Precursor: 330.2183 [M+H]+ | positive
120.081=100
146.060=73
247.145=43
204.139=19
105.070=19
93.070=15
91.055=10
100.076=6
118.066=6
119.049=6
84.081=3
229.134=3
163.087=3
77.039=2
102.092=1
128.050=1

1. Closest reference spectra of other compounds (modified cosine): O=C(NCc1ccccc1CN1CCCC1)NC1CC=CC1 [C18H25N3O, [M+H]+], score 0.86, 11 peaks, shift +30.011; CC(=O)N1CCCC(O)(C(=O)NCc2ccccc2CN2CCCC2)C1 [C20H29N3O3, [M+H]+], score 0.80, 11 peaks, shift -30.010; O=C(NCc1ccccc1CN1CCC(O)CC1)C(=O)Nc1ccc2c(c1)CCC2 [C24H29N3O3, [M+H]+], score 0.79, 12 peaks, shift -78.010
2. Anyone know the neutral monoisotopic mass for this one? 329.2103
3. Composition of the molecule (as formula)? C19H27N3O2
4. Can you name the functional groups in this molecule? alcohol, tertiary amine, urea, benzene ring, pyrrolidine
5. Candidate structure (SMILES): O=C(NCc1ccccc1CN1CCCC1CO)NC1CC=CC1
6. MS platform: Bruker timsTOF Pro 2
7. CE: 40 eV
8. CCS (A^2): 179.7
